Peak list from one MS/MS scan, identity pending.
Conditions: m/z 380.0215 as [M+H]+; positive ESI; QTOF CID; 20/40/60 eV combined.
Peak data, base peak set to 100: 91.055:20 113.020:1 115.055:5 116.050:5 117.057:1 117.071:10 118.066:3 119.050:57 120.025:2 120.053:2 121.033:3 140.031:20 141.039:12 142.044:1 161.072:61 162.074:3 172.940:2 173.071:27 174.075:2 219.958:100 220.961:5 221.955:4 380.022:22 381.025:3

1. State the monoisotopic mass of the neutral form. 379.0132
2. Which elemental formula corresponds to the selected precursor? C16H13BrF2N3O+
3. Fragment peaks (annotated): 219.958 C7H5BrF2N+, 173.071 C10H9N2O+, 161.072 C9H9N2O+
4. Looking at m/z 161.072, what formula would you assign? C9H9N2O+
5. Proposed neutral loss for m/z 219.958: C9H8N2O
6. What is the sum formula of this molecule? C16H12BrF2N3O
7. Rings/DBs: 11
8. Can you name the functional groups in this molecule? aniline nitrogen, benzene ring, aryl fluoride, aryl bromide
9. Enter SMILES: Cc1ccccc1-c1nnc(CNc2c(F)cc(F)cc2Br)o1
